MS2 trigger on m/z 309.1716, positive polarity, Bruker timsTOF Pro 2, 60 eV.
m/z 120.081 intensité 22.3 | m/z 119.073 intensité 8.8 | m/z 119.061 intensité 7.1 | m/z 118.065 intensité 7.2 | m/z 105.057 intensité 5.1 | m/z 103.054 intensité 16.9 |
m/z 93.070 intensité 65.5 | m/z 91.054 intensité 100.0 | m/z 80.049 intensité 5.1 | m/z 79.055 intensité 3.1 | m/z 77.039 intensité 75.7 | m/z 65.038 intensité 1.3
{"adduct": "[M+H]+", "formula": "C18H20N4O", "fragments": "120.081 C8H10N+; 103.054 C8H7+; 93.070 C7H9+; 91.054 C7H7+; 77.039 C6H5+", "name": "1-({4-[(1H-1,3-benzodiazol-1-yl)methyl]phenyl}methyl)-3-ethylurea", "smiles": "CCNC(=O)NCc1ccc(Cn2cnc3ccccc32)cc1"}
